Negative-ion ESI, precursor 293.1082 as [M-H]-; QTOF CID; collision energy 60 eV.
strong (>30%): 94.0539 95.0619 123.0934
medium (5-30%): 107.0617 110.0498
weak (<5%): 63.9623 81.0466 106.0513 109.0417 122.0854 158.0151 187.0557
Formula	C13H18N4O2S
Rdbe	7
Groups	aniline nitrogen, sulfonamide, pyridine, pyrazole
Smiles	CCn1nc(C)c(S(=O)(=O)Nc2cccnc2C)c1C
